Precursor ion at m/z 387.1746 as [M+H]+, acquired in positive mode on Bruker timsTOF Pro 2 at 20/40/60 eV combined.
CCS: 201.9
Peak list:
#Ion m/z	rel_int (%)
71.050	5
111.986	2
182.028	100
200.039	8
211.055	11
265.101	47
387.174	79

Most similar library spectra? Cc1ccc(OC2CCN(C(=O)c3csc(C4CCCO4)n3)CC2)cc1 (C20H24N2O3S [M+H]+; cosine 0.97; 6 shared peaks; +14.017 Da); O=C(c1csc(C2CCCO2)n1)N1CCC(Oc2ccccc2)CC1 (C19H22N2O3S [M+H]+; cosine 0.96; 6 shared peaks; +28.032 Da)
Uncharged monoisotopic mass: 386.1664
Which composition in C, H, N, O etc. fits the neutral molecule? C21H26N2O3S
Composition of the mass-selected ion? C21H27N2O3S+
If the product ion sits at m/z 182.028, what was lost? C13H19NO
Hydrogen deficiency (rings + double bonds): 10
So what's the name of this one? 4-(3,4-dimethylphenoxy)-1-[2-(oxolan-2-yl)-1,3-thiazole-4-carbonyl]piperidine
Propose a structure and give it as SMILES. Cc1ccc(OC2CCN(C(=O)c3csc(C4CCCO4)n3)CC2)cc1C
